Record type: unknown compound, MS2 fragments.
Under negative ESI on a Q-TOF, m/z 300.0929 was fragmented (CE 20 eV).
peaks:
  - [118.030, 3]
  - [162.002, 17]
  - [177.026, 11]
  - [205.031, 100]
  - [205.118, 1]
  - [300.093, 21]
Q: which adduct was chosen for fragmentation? [M-H]-
MONOISOTOPIC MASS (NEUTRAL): 301.0997
m/z 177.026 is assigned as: C7H5N4S-
Molecular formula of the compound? C14H15N5OS
Structural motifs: methoxy; thioether; benzene ring; imidazole
SMILES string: S(Cc1nccn1C)c1nnc(-c2ccc(OC)cc2)[nH]1
